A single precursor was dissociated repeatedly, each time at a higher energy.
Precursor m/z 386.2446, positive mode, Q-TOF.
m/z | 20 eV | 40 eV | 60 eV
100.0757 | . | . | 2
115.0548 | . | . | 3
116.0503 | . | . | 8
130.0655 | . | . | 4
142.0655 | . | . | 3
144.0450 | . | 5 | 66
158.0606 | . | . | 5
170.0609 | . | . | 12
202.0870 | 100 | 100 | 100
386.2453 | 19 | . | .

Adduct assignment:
[M+H]+
Write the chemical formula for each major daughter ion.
202.0870 C12H12NO2+, 170.0609 C11H8NO+, 144.0450 C9H6NO+
Give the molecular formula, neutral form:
C22H31N3O3
What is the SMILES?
COCCn1cc(C(=O)N2CCC(CN3CCOCC3)CC2)c2ccccc21
Name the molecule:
1-(2-methoxyethyl)-3-{4-[(morpholin-4-yl)methyl]piperidine-1-carbonyl}-1H-indole
